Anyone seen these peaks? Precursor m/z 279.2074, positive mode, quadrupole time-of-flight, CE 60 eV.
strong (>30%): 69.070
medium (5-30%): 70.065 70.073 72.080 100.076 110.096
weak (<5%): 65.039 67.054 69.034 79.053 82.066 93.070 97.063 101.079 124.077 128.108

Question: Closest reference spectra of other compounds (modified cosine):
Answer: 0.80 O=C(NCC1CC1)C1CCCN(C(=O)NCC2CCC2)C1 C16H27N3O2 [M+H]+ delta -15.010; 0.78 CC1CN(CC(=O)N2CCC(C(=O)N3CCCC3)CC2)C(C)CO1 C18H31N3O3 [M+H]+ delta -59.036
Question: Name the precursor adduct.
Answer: [M+H-H2O]+
Question: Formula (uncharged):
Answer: C16H28N2O3
Question: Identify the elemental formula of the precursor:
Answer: C16H27N2O2+
Question: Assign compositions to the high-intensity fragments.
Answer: 110.096 C7H12N+; 100.076 C5H10NO+; 72.080 C4H10N+; 70.065 C4H8N+; 69.070 C5H9+
Question: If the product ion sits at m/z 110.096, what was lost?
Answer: C9H15NO2
Question: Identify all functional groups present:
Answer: amide; alcohol
Question: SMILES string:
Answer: C1CC(C)(C(=O)N(C)CC(O)CNC(=O)C2(C)CCC2)C1
